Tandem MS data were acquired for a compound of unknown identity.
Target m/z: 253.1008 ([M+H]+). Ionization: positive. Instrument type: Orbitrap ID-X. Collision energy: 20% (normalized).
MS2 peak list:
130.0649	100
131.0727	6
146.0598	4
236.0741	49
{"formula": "C12H16N2O2S", "smiles": "NC1c2ccccc2CC1NS(=O)(=O)C1CC1"}
